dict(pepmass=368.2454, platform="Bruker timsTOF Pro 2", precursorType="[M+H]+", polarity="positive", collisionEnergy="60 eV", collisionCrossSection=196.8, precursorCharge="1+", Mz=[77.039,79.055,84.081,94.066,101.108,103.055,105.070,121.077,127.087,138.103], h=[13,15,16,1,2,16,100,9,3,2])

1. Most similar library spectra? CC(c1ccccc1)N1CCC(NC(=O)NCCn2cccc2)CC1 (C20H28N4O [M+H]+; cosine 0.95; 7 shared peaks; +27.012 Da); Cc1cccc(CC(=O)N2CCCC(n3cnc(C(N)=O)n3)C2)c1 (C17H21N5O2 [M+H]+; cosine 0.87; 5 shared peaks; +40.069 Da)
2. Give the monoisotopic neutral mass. 367.2372
3. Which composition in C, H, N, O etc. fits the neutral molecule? C21H29N5O
4. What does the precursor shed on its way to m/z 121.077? C14H21N3O
5. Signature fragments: 84.081 = tetrahydropyridinium (piperidine type), 77.039 = phenyl
6. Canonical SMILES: CC(c1ccccc1)N1CCC(NC(=O)NC2CCc3[nH]ncc3C2)CC1
